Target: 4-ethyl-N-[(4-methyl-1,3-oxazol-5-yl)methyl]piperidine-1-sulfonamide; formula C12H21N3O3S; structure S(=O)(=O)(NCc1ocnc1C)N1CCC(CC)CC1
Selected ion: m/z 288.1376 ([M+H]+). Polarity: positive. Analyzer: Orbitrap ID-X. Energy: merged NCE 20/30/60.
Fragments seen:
strong (>30%): 114.1276 [C7H16N+] 175.0173 [C5H7N2O3S+] 288.1381 [C12H22N3O3S+]
medium (5-30%): 42.0338 [C2H4N+] 56.0494 [C3H6N+] 83.0602 [C4H7N2+] 97.0521 [C5H7NO+]
weak (<5%): 55.0541 [C4H7+] 61.0106 66.0337 [C4H4N+] 96.0442 [C5H6NO+] 111.0551 [C5H7N2O+] 191.0850 [C7H15N2O2S+]
